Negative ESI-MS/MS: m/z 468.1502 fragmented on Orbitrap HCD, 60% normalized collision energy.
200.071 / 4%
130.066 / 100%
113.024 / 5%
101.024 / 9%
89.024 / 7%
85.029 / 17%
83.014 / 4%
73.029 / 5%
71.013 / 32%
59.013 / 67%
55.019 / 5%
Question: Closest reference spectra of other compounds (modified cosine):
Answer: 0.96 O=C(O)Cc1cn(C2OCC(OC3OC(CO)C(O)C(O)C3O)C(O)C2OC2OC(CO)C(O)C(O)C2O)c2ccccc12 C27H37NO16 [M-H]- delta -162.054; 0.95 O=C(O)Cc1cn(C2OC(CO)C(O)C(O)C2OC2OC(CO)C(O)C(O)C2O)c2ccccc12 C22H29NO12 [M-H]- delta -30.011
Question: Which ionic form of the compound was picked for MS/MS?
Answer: [M-H]-
Question: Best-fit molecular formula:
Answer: C21H27NO11
Question: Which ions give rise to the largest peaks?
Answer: 130.066 C9H8N-; 101.024 C4H5O3-; 85.029 C4H5O2-; 71.013 C3H3O2-; 59.013 C2H3O2-
Question: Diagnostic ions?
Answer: 113.024 = hexuronic-acid or hexose ring fragment; 59.013 = acetate or sugar cross-ring ion
Question: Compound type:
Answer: Organoheterocyclic compounds > Indoles and derivatives > Indolyl carboxylic acids and derivatives
Question: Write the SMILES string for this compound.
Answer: O=C(O)Cc1cn(C2OCC(O)C(O)C2OC2OC(CO)C(O)C(O)C2O)c2ccccc12
